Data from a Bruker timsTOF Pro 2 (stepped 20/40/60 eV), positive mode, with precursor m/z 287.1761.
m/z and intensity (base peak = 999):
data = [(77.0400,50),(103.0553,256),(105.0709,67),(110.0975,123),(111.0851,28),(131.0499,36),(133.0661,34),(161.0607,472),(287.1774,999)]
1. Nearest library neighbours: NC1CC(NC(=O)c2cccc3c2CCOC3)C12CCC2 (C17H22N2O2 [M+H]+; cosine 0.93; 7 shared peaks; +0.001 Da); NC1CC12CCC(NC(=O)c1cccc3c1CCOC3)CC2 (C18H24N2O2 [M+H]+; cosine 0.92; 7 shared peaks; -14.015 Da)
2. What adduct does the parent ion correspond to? [M+H]+
3. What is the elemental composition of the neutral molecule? C17H22N2O2
4. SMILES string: O=C(NC12CCCC1NCC2)c1cccc2c1CCOC2
